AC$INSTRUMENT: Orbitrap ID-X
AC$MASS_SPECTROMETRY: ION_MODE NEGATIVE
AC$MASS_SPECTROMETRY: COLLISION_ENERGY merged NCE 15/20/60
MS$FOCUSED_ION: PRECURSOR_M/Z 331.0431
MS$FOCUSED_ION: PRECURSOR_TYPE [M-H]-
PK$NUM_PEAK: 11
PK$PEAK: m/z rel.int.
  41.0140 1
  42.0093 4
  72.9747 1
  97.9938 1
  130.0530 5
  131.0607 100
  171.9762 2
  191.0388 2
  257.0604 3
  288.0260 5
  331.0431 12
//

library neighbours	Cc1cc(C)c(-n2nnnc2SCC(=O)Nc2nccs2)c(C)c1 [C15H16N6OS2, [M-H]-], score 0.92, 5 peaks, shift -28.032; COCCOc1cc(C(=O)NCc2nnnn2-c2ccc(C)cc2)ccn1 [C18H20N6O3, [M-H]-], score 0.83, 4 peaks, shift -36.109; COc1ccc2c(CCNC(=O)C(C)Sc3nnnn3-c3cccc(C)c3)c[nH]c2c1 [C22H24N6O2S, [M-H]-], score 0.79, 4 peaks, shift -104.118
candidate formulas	C20H12O3S (-1.0 ppm), C13H12N6OS2 (-3.1 ppm), C10H21O6PS2 (-4.0 ppm); 50 CHNOPSFCl formulas within 5 ppm
formula	C13H12N6OS2
smiles	Cc1ccc(-n2nnnc2SCC(=O)Nc2nccs2)cc1
name	2-{[1-(4-methylphenyl)-1H-tetraazol-5-yl]sulfanyl}-N-(1,3-thiazol-2-yl)acetamide
